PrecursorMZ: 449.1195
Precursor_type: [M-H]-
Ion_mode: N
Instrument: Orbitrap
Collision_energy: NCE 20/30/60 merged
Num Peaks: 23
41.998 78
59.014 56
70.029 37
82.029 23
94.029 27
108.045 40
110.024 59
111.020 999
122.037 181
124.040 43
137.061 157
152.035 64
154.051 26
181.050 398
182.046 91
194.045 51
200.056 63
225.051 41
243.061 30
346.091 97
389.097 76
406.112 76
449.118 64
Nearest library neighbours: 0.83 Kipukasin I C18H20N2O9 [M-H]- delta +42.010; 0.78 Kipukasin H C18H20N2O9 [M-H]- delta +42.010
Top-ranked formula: C20H22N2O10
Identify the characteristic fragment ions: 59.014 = acetate or sugar cross-ring ion, 41.998 = cyanate
NP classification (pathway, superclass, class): Carbohydrates > Nucleosides
Predicted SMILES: COc1cc(O)cc(C)c1C(=O)OC1C(CO)OC(n2ccc(=O)[nH]c2=O)C1OC(C)=O
Known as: kipukasin B
Source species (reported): Aspergillus versicolor
